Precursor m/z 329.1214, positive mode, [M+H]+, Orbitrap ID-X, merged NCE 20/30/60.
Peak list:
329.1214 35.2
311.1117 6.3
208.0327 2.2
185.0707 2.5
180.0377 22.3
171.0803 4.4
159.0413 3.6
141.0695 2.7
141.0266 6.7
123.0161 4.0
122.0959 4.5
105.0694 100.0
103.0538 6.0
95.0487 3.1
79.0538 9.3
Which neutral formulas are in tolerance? C12H20N6OS2 (+0.4 ppm), C14H15F3N4O2 (-1.8 ppm), C9H21FN6O2S2 (-3.1 ppm), C13H22F2O5S (-4.5 ppm); 28 CHNOPSFCl formulas within 5 ppm. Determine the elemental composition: C14H15F3N4O2. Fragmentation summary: 180.0377 C5H5F3N3O+; 105.0694 C8H9+; 79.0538 C6H7+. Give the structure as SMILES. Cn1c(C(F)(F)F)nn(CC(=O)NCCc2ccccc2)c1=O.
